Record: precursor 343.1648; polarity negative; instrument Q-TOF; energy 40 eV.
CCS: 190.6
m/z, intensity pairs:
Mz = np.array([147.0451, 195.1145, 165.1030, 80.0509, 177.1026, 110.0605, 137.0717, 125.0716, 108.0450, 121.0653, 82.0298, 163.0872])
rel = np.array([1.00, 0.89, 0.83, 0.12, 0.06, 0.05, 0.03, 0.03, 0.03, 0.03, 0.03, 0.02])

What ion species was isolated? [M-H]-. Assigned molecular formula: C19H24N2O4. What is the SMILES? Cc1ccc(CC(=O)N2C(C(=O)NC3CC3)CC3OCCC32)cc1O.
